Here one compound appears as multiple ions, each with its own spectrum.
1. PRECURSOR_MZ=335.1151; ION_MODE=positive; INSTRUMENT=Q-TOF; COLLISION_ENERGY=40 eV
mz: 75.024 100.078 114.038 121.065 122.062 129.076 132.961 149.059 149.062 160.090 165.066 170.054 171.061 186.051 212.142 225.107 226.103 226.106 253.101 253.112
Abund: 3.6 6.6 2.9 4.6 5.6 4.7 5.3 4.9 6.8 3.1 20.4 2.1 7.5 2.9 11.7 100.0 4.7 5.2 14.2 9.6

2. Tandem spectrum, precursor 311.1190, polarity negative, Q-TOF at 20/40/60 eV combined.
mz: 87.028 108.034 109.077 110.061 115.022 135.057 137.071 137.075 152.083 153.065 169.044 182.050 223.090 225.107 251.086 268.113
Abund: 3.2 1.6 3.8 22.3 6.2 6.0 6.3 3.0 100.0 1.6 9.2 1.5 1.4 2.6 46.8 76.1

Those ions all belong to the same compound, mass 312.1259 from 335.1151 as [M+Na]+; 312.1263 from 311.1190 as [M-H]-.
formula: C13H20N4O3S
fragments: from the [M-H]- precursor, 268.113 C12H18N3O2S-, 251.086 C12H15N2O2S-, 169.044 C7H9N2OS-, 137.071 C7H9N2O-, 110.061 C6H8NO-
smiles: CCCc1cc(O)nc(SC(C(=O)NC(N)=O)C(C)C)n1
name: {2-[(4-hydroxy-6-propylpyrimidin-2-yl)sulfanyl]-3-methylbutanoyl}urea
